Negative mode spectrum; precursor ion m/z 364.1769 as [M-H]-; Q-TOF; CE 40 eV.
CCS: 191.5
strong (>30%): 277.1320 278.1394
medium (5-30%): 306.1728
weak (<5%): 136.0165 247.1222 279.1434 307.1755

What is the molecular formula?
C19H27NO6
Candidate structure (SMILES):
c1(C(=O)N2CCOCC2CC(C)C)ccc(OCC(=O)O)c(OCC)c1
